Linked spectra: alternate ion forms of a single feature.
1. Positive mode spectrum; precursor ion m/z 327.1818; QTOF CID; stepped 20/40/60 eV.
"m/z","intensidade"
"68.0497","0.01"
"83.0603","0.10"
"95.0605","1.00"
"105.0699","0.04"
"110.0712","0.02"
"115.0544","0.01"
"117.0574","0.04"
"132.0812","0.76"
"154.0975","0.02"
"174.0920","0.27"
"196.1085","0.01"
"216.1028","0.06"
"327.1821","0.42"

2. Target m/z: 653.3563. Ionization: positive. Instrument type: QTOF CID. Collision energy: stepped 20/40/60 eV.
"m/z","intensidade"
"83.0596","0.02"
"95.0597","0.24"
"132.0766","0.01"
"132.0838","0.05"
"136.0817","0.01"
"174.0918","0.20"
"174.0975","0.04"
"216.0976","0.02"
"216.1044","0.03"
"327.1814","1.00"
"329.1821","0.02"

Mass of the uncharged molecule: 326.1745 from 327.1818 as [M+H]+, 326.1745 from 653.3563 as [2M+H]+.
Give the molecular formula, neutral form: C18H22N4O2
Top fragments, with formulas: from the [M+H]+ precursor, 216.1028 C13H14NO2+, 174.0920 C11H12NO+, 132.0812 C9H10N+, 95.0605 C5H7N2+, 83.0603 C4H7N2+
Molecular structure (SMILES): CC(=O)N1CCc2ccccc2C1CC(=O)NCc1cncn1C
Identified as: 2-(2-acetyl-1,2,3,4-tetrahydroisoquinolin-1-yl)-N-[(1-methyl-1H-imidazol-5-yl)methyl]acetamide
